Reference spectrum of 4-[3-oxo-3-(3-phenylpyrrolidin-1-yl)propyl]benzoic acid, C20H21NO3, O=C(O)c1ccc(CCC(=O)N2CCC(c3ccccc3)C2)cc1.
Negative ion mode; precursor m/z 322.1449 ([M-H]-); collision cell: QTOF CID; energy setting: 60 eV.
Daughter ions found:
	[77.040, 16] = C6H5-
	[91.055, 15] = C7H7-
	[103.056, 97] = C8H7-
	[115.056, 21] = C9H7-
	[116.050, 36] = C8H6N-
	[117.070, 51] = C9H9-
	[118.066, 100] = C8H8N-
	[131.049, 51] = C9H7O-
Ion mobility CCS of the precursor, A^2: 179.0
